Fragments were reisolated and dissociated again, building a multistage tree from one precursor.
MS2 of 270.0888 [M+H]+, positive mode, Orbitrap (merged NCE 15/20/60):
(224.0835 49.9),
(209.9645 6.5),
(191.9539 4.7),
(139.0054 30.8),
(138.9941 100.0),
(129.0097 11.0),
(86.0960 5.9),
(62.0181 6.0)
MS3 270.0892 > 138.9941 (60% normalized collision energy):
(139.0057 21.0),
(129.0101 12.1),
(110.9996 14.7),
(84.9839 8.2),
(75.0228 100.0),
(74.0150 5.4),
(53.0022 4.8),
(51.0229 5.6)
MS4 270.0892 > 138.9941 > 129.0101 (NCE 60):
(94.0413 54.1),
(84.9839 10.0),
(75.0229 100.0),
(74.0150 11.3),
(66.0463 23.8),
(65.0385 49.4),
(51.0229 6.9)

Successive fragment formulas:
C13H17ClNO3+ -(C6H13NO2)-> C7H4ClO+
Q: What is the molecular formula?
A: C13H16ClNO3
Q: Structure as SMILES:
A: C(=O)(O)C(CC(C)C)NC(=O)c1ccccc1Cl
